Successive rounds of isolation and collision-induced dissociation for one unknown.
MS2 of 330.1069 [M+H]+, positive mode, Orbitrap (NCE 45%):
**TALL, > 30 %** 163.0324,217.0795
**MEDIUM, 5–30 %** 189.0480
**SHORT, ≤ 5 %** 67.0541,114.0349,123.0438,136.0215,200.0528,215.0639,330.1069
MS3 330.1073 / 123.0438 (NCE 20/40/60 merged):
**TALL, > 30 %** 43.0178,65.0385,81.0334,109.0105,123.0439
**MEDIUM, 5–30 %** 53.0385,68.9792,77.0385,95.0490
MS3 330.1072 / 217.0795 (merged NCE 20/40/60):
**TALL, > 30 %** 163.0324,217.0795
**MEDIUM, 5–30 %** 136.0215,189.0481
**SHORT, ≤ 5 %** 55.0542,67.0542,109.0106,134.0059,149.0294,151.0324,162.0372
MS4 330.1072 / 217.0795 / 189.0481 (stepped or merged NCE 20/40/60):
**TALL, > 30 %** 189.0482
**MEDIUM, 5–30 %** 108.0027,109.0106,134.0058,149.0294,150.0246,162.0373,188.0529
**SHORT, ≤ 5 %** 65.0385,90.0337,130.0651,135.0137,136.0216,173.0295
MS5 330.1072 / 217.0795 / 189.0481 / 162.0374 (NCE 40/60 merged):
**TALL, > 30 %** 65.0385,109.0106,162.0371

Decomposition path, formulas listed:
C17H17FN3OS+, minus C5H4FNO gives C12H13N2S+, minus C2H4 gives C10H9N2S+, minus CHN gives C9H8NS+
1. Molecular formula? C17H16FN3OS
2. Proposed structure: Fc1ccc(OCC2CCN(c3nc4ccccc4s3)C2)nc1
